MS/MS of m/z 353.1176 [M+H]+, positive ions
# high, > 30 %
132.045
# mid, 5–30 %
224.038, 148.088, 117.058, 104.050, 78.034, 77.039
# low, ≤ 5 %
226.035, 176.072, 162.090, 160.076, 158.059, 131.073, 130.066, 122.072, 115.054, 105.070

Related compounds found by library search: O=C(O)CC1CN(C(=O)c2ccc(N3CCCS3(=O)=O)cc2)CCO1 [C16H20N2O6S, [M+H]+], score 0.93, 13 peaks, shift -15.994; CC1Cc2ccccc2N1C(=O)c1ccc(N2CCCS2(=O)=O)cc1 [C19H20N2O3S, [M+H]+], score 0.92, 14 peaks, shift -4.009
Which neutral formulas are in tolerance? C16H20N2O5S (+2.9 ppm), C11H18ClF5N4O (+4.0 ppm), C11H24ClF2N2O4P (-7.7 ppm), C8H19ClF2N6O5 (+8.4 ppm), C20H12N6O (+8.7 ppm); 99 CHNOPSFCl formulas within 10 ppm
What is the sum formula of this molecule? C16H20N2O5S
Main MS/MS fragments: 224.038 C10H10NO3S+; 132.045 C8H6NO+; 117.058 C8H7N+; 104.050 C7H6N+; 77.039 C6H5+
Substructure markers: 77.039 = phenyl
Structural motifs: carboxylic acid, amide, aniline nitrogen, sulfonamide, benzene ring, pyrrolidine
Give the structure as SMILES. N1(C(=O)c2ccc(N3CCCS3(=O)=O)cc2)CCC(C)(C(=O)O)C1
What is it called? 1-[4-(1,1-dioxo-1lambda6,2-thiazolidin-2-yl)benzoyl]-3-methylpyrrolidine-3-carboxylic acid
Which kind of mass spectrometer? Bruker timsTOF Pro 2
Collision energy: 60 eV
CCS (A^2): 186.3
